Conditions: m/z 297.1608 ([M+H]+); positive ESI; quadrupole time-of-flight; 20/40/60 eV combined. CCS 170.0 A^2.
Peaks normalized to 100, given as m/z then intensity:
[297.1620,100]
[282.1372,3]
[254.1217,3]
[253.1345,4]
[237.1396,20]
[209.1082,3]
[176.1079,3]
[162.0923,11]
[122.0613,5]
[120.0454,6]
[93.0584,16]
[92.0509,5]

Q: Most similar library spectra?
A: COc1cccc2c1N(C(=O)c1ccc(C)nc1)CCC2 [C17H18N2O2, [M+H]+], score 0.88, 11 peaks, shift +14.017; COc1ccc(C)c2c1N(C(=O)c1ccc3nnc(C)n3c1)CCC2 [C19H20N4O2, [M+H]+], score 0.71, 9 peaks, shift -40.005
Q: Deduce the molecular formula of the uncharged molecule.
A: C18H20N2O2
Q: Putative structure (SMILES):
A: COc1ccc(C)c2c1N(C(=O)c1ccc(C)nc1)CCC2
